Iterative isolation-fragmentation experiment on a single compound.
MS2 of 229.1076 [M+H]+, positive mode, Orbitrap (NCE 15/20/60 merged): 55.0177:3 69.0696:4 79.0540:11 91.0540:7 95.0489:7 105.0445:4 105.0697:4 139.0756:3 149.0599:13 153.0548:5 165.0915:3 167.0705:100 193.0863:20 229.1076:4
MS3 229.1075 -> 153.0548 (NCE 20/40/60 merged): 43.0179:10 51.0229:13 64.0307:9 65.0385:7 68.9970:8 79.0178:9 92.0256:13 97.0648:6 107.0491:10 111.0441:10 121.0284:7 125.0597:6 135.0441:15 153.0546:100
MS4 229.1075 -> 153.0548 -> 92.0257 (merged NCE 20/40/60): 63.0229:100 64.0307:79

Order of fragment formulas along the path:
C11H17O5+ -(C3H8O2)-> C8H9O3+ -(C2H5O2)-> C6H4O+
Question: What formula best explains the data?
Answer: C11H16O5
Question: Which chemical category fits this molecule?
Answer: Pyrans / Pyranones and derivatives
Question: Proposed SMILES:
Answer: COc1cc(=O)oc(C(C)C(C)O)c1CO
Question: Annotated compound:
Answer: (7S,8R)-(-)-Chlamydospordiol
